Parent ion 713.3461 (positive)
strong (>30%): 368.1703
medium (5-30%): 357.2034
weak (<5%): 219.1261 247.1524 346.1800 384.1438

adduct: [2M+Na]+
formula: C17H23N5O3
fragments: 368.1703 C17H23N5NaO3+
groups: amide, pyridine
smiles: CCOc1ncccc1C(=O)N(C)CC1OCCC1c1nc(C)n[nH]1
instrument: Bruker timsTOF Pro 2
collision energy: 40 eV
ccs: 251.6
